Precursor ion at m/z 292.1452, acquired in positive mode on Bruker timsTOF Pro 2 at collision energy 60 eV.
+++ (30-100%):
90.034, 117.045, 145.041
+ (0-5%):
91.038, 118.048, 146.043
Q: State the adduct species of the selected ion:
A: [M+H]+
Q: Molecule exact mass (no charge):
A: 291.1372
Q: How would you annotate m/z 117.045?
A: C7H5N2+
Q: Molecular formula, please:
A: C18H17N3O
Q: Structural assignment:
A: O=C(c1cccc2cn[nH]c12)N1CC(Cc2ccccc2)C1
